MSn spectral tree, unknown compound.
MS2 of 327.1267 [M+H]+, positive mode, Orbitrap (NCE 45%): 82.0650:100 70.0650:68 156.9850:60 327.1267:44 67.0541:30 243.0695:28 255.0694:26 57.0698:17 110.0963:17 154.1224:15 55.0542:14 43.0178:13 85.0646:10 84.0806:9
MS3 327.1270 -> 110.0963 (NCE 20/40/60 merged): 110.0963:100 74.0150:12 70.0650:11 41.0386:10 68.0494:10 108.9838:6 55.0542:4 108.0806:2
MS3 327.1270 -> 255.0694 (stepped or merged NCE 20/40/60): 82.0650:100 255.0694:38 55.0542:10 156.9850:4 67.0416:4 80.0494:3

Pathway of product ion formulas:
C16H21ClFN2O2+ -(C9H9ClFNO2)-> C7H12N+
C16H21ClFN2O2+ -(C4H8O)-> C12H13ClFN2O+
So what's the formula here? C16H20ClFN2O2. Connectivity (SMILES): O=C(NC1CCN(C2CCOCC2)C1)c1ccc(F)cc1Cl.
